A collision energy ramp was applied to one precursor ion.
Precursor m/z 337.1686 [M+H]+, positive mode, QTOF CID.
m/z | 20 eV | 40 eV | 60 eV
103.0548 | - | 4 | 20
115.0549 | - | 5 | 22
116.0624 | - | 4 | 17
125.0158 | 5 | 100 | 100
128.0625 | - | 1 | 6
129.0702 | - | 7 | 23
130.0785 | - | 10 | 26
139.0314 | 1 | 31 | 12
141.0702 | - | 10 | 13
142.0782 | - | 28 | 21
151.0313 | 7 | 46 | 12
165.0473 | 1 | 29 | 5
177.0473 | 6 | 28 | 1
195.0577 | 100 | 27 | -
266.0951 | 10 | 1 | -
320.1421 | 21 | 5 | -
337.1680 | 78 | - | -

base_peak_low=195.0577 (C11H12ClO+); base_peak_high=125.0158 (C7H6Cl+)
Best-fit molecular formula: C18H25ClN2O2
Molecular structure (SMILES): c1(C2(C(=O)N3CCNC(C)(C)C3)CCOCC2)ccccc1Cl
